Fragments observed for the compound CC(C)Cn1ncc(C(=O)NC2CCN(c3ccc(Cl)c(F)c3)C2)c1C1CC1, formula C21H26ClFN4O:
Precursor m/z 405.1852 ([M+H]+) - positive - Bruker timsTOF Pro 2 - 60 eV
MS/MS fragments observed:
Minor [up to 5%]: 108.045
Moderate [5 to 30%]: 163.124,191.119 [C11H15N2O+]
Major [over 30%]: 80.050 [C5H6N+],107.061,135.056 [C7H7N2O+]
Ion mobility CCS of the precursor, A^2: 203.8
